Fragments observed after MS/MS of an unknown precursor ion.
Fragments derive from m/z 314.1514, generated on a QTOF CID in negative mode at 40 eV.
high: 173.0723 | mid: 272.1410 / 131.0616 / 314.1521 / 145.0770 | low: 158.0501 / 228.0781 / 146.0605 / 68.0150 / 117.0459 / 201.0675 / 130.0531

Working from [M-H]-: M = 314.1514 + 1.0073 = 315.1587 Da.
Of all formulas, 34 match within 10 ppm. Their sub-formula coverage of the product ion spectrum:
C10H21N9OS -1.0 ppm, 100%
C17H21N3O3 +1.2 ppm, 100%
C13H17N9O +9.7 ppm, 100%
Candidates C17H21N3O3 and C13H17N9O explain the spectrum equally; C17H21N3O3 is correct (+1.2 ppm, RDBE 9).
Working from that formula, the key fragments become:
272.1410 C15H18N3O2-, loss of C2H2O
173.0723 C10H9N2O-, loss of C7H11NO2
158.0501 C9H6N2O-, loss of C8H14NO2
145.0770 C9H9N2-, loss of C8H11NO3
131.0616 C8H7N2-, loss of C9H13NO3
Product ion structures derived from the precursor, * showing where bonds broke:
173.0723 *Nc1ccc(C)c(-c2ncco2)c1
158.0501 *Nc1ccc(*)c(-c2ncco2)c1
The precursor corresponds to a C17H21N3O3 species with structure Cc1ccc(NC(=O)C(N)C2CCOCC2)cc1-c1ncco1.
No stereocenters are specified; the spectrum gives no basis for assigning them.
